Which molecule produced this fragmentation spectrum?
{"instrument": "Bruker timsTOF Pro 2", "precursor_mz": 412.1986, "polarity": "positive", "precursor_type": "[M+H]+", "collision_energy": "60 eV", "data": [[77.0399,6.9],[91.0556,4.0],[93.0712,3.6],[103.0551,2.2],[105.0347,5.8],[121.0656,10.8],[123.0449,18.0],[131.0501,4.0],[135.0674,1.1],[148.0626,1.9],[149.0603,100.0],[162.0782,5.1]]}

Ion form [M+H]+; neutral M computed as 412.1986 - 1.0073 = 411.1913.
The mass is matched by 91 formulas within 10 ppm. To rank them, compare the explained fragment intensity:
C18H26FN5O5 -1.2 ppm, 100%
C21H25N5O4 +1.6 ppm, 100%
C19H30N3O5P -2.4 ppm, 100%
C20H30ClN3O4 -2.8 ppm, 100%
C16H26ClN9O2 +3.7 ppm, 100%
Fragment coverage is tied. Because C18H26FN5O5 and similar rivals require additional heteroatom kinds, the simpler C21H25N5O4 is chosen (+1.6 ppm; RDBE 12).
Product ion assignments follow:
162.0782 C7H8N5+, loss of C14H18O4
149.0603 C9H9O2+, loss of C12H17N5O2
131.0501 C9H7O+, loss of C12H19N5O3
123.0449 C7H7O2+, loss of C14H19N5O2
121.0656 C8H9O+, loss of C13H17N5O3
105.0347 C7H5O+, loss of C14H21N5O3
93.0712 C7H9+, loss of C14H17N5O4
91.0556 C7H7+, loss of C14H19N5O4; benzyl/tropylium
77.0399 C6H5+, loss of C15H21N5O4; phenyl
Putative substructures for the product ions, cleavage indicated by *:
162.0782 *CN(C)c1ncnc2c1ncn2*
149.0603 *Cc1ccc2c(c1)OCCO2
The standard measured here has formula C21H25N5O4 and structure CN(Cc1ccc2c(c1)OCCO2)c1ncnc2c1ncn2C1CC(CO)(CO)C1.
